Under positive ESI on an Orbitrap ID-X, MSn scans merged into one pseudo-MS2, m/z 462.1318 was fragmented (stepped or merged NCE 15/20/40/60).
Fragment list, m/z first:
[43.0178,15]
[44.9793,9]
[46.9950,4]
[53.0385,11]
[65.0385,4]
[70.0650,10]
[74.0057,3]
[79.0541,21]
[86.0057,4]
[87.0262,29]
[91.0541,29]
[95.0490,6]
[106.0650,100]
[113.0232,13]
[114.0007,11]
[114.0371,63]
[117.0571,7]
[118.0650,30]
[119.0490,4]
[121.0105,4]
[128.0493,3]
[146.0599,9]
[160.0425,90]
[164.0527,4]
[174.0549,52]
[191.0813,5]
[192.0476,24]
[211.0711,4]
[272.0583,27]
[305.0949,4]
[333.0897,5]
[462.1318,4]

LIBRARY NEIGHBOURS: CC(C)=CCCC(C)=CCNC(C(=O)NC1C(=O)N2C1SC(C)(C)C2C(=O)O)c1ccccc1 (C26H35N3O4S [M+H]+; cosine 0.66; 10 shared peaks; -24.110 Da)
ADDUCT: [M+H]+
FORMULA: C21H23N3O7S
PRECURSOR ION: C21H24N3O7S+
FRAGMENTS: 160.0425 C6H10NO2S+, 114.0371 C5H8NS+, 106.0650 C7H8N+
CLASS: Beta lactams
SMILES: N12C(=O)C(NC(=O)C(N)c3ccccc3)C1SC(C)(C)C2C(=O)OCc1oc(=O)oc1C
NAME: Lenampicillin
